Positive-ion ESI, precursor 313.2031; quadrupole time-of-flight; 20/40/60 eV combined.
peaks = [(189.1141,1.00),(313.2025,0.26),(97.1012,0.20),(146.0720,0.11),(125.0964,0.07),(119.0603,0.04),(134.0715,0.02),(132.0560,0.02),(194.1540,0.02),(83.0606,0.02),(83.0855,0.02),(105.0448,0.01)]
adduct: [M+H]+
neutral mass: 312.1950
candidate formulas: C18H24N4O (+2.6 ppm), C14H29FO6 (+3.2 ppm), C8H25FN10S (-3.3 ppm), C17H29ClN2O (-3.3 ppm), C11H21FN10 (+7.5 ppm); 19 CHNOPSFCl formulas within 10 ppm
formula: C18H24N4O
precursor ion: C18H25N4O+
fragments: 189.1141 C10H13N4+; 146.0720 C8H8N3+; 125.0964 C8H13O+; 119.0603 C7H7N2+; 97.1012 C7H13+
smiles: N#Cc1ccc(N2CCN(C(=O)CC3CCCCC3)CC2)cn1
